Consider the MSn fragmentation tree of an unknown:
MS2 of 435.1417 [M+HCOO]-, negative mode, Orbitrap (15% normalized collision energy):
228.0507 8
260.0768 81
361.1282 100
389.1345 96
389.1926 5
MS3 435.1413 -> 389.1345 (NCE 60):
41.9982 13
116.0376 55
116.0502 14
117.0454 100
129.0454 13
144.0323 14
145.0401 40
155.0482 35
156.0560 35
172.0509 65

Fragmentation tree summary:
C21H19N6O5- -(CH2O2)-> C20H17N6O3-
- what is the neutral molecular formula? C20H18N6O3
- Class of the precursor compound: Benzenoids / Benzene and substituted derivatives
- Which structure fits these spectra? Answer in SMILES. COC(=O)C(Cc1c[nH]c2ccccc12)NC(=O)c1ccc(-n2cnnn2)cc1
